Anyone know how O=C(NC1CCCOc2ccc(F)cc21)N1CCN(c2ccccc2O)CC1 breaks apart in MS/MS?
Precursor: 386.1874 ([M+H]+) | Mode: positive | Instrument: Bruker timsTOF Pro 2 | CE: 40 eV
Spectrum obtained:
STRONG (>30%): 136.076 179.119
MEDIUM (5-30%): 109.045 165.072
WEAK (<5%): 125.040 177.102 205.098
Ion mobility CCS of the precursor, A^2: 185.7
